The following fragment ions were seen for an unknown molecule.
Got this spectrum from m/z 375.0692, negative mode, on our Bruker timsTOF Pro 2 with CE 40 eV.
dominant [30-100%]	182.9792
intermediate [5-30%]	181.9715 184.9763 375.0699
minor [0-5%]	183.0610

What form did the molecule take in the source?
[M-H]-
Parent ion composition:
C17H16ClN4O2S-
What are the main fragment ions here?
182.9792 C7H4ClN2S-, 181.9715 C7H3ClN2S-
Write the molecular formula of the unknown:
C17H17ClN4O2S
RDBE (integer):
11
Functional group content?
amide; benzene ring; pyrazole; thiazole; aryl chloride
Structural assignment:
Cc1c(C2OCCC2C(=O)Nc2nc3ccc(Cl)cc3s2)cnn1C
